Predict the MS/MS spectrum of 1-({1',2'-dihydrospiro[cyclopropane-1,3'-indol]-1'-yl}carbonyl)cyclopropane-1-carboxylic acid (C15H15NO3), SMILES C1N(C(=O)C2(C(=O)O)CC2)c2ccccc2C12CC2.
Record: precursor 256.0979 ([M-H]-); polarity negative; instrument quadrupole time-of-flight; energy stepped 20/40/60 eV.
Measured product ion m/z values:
**STRONG (>30%)** 144.0811
**MEDIUM (5-30%)** 212.1086
**WEAK (<5%)** 210.0917 129.0576
CCS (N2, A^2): 223.7
